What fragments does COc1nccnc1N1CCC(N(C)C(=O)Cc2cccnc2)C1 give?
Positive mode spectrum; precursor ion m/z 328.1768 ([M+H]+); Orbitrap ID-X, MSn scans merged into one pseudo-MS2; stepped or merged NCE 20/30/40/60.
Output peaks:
mid, 5–30 % | 120.044 [C7H6NO+] / 138.066 [C6H8N3O+] / 65.038 [C5H5+] / 92.049 [C6H6N+] / 191.118 [C11H15N2O+]
high, > 30 % | 178.097 [C9H12N3O+] / 209.140 [C10H17N4O+] / 328.177 [C17H22N5O2+]
